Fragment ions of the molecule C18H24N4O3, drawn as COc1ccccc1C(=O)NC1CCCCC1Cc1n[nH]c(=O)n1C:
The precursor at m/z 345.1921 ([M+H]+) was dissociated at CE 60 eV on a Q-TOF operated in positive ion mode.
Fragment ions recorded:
strong (>30%): 77.039 135.045
medium (5-30%): 92.026 120.022
weak (<5%): 79.055 81.071 105.034 112.052
